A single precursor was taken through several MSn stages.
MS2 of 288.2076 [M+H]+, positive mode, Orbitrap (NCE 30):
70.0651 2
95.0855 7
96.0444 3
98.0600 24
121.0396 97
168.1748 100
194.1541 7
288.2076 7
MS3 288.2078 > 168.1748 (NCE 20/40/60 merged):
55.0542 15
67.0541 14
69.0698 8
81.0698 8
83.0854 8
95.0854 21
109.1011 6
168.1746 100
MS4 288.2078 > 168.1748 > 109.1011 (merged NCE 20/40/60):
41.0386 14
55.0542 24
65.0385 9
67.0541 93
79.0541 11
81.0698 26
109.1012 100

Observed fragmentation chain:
C17H26N3O+ -(C6H4N2O)-> C11H22N+ -(C3H9N)-> C8H13+
Formula	C17H25N3O
Smiles	O=C(Nc1ccncc1)N1CCCC1CC1CCCCC1
